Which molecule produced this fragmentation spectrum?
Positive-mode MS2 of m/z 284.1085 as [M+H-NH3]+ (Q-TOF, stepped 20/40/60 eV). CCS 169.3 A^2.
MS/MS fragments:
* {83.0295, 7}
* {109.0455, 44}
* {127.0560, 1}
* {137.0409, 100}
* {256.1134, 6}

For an [M+H-NH3]+ ion, the uncharged species has mass 284.1085 + 16.0193 = 300.1278 Da.
Formula: C17H17FN2O2, +1.2 ppm, RDBE 10 (one of 35 candidates at 10 ppm).
MS2 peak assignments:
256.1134 C16H15FNO+, loss of carbon monoxide (CO)
137.0409 C8H6FO+, loss of C9H9NO
109.0455 C7H6F+, loss of C10H9NO2; fluorobenzyl
Annotation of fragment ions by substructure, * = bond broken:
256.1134 *C(C)(NC(=O)c1ccc(F)c(C)c1)c1ccccc1
137.0409 *C(=O)c1ccc(F)c(C)c1
109.0455 *c1ccc(F)c(C)c1
Everything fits Cc1cc(C(=O)NC(C)(C(N)=O)c2ccccc2)ccc1F, a C17H17FN2O2 molecule.
